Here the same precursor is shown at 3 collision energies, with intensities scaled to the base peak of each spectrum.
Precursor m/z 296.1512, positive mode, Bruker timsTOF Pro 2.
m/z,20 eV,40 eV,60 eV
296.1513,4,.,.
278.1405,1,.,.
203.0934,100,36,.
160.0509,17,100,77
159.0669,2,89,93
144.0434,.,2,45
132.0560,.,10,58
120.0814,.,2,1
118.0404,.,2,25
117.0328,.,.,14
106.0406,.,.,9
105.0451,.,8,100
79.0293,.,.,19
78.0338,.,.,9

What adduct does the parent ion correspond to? [M+H]+. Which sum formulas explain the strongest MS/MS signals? 203.0934 C10H11N4O+; 160.0509 C8H6N3O+; 159.0669 C8H7N4+; 144.0434 C9H6NO+; 132.0560 C7H6N3+; 118.0404 C6H4N3+. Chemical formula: C16H17N5O. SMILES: Cc1nn2cccnc2c1C(=O)NCCNc1ccccc1. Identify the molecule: 2-methyl-N-[2-(phenylamino)ethyl]pyrazolo[1,5-a]pyrimidine-3-carboxamide.
